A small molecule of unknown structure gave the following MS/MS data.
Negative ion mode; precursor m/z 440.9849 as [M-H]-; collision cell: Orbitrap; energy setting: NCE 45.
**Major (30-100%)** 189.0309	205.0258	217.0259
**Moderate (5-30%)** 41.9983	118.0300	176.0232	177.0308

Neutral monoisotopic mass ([M-H]-): 440.9849 + 1.0073 = 441.9922 Da
The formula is C18H11BrN4O5 (+2.0 ppm, RDBE 15).
Fragment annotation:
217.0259 C10H5N2O4-, loss of C8H5BrN2O
205.0258 C9H5N2O4-, loss of C9H5BrN2O
189.0309 C9H5N2O3-, loss of C9H5BrN2O2
177.0308 C8H5N2O3-, loss of C10H5BrN2O2
176.0232 C8H4N2O3-, loss of C10H6BrN2O2
41.9983 CNO-, loss of C17H10BrN3O4; cyanate
Fragment-to-structure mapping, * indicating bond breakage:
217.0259 *Cn1c(=O)[nH]c2cc3c(cc2c1=O)OCO3
205.0258 *n1c(=O)[nH]c2cc3c(cc2c1=O)OCO3
With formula C18H11BrN4O5, the structure that explains the spectrum is O=c1[nH]c2cc3c(cc2c(=O)n1Cc1nc(-c2ccc(Br)cc2)no1)OCO3.
